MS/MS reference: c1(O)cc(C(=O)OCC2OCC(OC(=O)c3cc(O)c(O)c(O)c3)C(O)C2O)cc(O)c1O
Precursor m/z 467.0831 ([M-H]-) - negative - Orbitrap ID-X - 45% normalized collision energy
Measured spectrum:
# Abundant (>30%)
125.024 [C6H5O3-]	169.014 [C7H5O5-]	315.071 [C13H15O9-]
# Less abundant (5-30%)
123.009 [C6H3O3-]	124.016 [C6H4O3-]	151.004 [C7H3O4-]	168.006 [C7H4O5-]	297.061 [C13H13O8-]
